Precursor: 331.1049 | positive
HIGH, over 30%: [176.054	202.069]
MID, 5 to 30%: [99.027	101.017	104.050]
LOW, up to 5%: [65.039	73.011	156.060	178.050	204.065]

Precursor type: [M+H]+. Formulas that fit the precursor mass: C16H18N4S2 (+1.0 ppm), C10H15ClF4N6 (-2.0 ppm), C13H11FN8O2 (-3.9 ppm), C12H15F5N2O3 (-8.1 ppm); 72 CHNOPSFCl formulas within 10 ppm. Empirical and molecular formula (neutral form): C16H18N4S2. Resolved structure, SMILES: Cc1nnc(CNC(C)c2sc(-c3ccccc3)nc2C)s1. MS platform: Bruker timsTOF Pro 2. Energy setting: 20/40/60 eV combined. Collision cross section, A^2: 172.7.
